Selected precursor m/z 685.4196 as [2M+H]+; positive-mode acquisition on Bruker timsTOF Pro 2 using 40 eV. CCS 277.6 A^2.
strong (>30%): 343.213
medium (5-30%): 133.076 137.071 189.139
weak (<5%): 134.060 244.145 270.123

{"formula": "C19H26N4O2", "smiles": "CCC(C)NC(=O)c1ccc(NC(=O)c2ccn(C(C)C)n2)c(C)c1"}
